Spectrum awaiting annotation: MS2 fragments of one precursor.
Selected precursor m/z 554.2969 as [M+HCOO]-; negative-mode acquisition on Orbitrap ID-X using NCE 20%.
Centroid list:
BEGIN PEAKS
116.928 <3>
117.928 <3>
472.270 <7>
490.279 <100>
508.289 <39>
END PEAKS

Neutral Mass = 509.2989
Precursor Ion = C28H44NO10-
Fragments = 508.289 C27H42NO8-; 490.279 C27H40NO7-; 472.270 C27H38NO6-
Neutral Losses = CH2O2 (formic acid from the adduct) to 508.289
Formula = C27H43NO8
Rdbe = 7
Class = Lipids and lipid-like molecules > Steroids and steroid derivatives > Steroidal alkaloids
Groups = alcohol; tertiary amine; piperidine
Smiles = CC1CCC2N(C1)CC1C(C(O)C(O)C3(O)C1CC14OC5(O)C(O)CCC1(C)C5CC(O)C34)C2(C)O
Name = Germine
Reported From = Veratrum dahuricum, Veratrum album, Veratrum viride, Veratrum taliense
